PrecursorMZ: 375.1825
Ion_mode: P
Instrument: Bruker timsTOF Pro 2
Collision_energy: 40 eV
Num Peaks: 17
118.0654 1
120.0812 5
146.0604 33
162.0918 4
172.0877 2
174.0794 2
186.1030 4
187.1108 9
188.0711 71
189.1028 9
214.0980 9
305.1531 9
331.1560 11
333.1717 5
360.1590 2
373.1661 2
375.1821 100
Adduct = [M+H]+
Precursor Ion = C22H23N4O2+
Formula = C22H22N4O2
Groups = amide, aniline nitrogen, benzene ring, pyridine
Smiles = CC(=O)N1CCc2cc(C(=O)Nc3ccc4nc(N(C)C)ccc4c3)ccc21
Name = 1-acetyl-N-[2-(dimethylamino)quinolin-6-yl]-2,3-dihydro-1H-indole-5-carboxamide
